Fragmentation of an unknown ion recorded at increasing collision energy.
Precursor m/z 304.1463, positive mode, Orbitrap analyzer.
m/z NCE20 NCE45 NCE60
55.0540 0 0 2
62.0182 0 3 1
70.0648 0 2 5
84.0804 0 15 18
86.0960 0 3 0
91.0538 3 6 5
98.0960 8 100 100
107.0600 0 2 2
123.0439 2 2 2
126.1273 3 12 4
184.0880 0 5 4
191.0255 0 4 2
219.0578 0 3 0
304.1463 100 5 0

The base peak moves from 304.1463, C18H23ClNO+, at the lowest energy to 98.0960, C6H12N+, at the highest.
adduct: [M+H]+
fragments: 126.1273 C8H16N+, 98.0960 C6H12N+, 84.0804 C5H10N+
formula: C18H22ClNO
name: 4-chloro-1-naphthyl 3-(1-piperidinyl)propyl ether
smiles: Clc1ccc(OCCCN2CCCCC2)c2ccccc12
